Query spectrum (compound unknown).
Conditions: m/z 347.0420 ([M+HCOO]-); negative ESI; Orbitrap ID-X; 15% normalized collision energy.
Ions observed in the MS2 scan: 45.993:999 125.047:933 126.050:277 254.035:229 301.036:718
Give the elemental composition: C8H7F5N4O3
Propose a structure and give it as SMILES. O=C(Cn1ccnc1[N+](=O)[O-])NCC(F)(F)C(F)(F)F
Annotated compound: EF-5
